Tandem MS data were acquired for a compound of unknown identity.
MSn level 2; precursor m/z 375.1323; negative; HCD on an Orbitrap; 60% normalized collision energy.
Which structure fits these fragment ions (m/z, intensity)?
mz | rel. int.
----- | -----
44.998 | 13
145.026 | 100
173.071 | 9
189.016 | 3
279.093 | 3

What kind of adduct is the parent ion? [M-H]-
What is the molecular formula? C20H19F3N2O2
Structure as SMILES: CCC(=O)N1CCCc2ccc(NC(=O)c3ccccc3C(F)(F)F)cc21
